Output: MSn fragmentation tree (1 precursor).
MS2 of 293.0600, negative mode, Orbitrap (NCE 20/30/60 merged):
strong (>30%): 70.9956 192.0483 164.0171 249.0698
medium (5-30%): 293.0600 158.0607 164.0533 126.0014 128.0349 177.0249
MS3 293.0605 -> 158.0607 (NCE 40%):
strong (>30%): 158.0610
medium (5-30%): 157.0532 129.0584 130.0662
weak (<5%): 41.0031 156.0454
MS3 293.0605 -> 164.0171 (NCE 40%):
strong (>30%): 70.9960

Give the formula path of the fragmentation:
C13H13N2O4S- -(C5H7NO3)-> C8H6NOS-
- PRECURSOR_TYPE: [M-H]-
- Best-fit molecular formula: C13H14N2O4S
- Translate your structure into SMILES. c1(-c2ccco2)nc(C(=O)N(C)C(C)C(=O)O)c(C)s1
